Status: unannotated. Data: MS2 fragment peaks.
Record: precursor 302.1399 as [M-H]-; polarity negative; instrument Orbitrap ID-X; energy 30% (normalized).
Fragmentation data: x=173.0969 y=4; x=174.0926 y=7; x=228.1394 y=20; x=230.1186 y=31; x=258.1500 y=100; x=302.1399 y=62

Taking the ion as [M-H]-, the neutral mass is 302.1399 + 1.0073 = 303.1472 Da.
13 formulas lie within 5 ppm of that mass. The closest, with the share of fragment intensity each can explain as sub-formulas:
C8H23FN5O4P 0.0 ppm, 100%
C17H21NO4 +0.4 ppm, 100%
C9H23ClFN5O3 -0.6 ppm, 94%
C10H21N7O2S -1.9 ppm, 62%
C11H22N5O3P +3.8 ppm, 36%
Tie-break: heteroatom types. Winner C17H21NO4 (+0.4 ppm, RDBE 8); runner-up C8H23FN5O4P needs more element kinds.
Subformula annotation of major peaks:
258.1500 C16H20NO2-, loss of carbon dioxide (CO2)
230.1186 C14H16NO2-, loss of C3H4O2
228.1394 C15H18NO-, loss of C2H2O3
174.0926 C11H12NO-, loss of C6H8O3
Cleavage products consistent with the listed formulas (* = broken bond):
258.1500 *C1(NC(=O)c2ccc(C3CCC3)cc2)CCOCC1
174.0926 *NC(=O)c1ccc(C2CCC2)cc1
Pretty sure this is O=C(NC1(C(=O)O)CCOCC1)c1ccc(C2CCC2)cc1 - formula checks out as C17H21NO4.
